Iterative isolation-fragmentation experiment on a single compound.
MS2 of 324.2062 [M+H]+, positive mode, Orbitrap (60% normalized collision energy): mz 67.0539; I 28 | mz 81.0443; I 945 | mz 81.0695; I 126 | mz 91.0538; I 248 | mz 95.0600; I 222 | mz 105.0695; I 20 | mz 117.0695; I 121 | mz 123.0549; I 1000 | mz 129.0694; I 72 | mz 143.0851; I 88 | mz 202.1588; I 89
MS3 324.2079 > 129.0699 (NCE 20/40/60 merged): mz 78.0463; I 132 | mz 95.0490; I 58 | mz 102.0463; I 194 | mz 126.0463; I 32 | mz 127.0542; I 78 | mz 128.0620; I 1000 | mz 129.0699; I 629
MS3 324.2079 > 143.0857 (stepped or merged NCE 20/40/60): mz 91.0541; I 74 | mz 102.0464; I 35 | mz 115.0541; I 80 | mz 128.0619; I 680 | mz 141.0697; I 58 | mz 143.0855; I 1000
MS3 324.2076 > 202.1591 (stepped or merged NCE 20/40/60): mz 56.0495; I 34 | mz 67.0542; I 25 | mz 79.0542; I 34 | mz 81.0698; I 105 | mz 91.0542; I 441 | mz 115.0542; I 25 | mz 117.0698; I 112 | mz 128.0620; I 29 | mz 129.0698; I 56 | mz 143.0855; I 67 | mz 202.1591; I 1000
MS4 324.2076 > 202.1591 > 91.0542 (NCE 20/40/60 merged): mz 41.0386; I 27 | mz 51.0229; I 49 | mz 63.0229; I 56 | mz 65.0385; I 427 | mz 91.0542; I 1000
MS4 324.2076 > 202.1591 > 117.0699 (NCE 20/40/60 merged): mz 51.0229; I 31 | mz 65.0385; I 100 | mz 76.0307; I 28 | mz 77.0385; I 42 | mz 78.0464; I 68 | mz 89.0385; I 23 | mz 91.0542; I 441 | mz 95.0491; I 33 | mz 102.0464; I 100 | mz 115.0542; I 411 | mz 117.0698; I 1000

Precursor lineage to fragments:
C20H26N3O+ -(C10H17N3O)-> C10H9+
C20H26N3O+ -(C9H15N3O)-> C11H11+
C20H26N3O+ -(C6H6N2O)-> C14H20N+ -(C7H13N)-> C7H7+
C20H26N3O+ -(C6H6N2O)-> C14H20N+ -(C5H11N)-> C9H9+
1. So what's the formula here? C20H25N3O
2. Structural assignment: O=C(CCc1ncc[nH]1)N1C2CCC1CC(Cc1ccccc1)C2
